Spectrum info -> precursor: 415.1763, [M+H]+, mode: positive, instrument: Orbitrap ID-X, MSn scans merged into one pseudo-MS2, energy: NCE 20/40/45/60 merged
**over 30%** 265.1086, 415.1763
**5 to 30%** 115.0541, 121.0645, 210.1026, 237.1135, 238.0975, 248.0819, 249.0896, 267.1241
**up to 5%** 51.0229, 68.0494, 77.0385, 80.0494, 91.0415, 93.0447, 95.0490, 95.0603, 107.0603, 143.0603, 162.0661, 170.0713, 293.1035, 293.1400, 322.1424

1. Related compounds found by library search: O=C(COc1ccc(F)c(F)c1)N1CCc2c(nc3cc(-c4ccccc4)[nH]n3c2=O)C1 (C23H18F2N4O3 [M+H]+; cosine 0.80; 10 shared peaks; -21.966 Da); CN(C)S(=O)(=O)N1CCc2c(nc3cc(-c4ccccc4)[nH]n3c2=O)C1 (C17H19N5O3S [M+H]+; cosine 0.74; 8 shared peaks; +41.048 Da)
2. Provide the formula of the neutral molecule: C24H22N4O3
3. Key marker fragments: 77.0385 = phenyl
4. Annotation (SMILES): CC(Oc1ccccc1)C(=O)N1CCc2c(nc3cc(-c4ccccc4)[nH]n3c2=O)C1
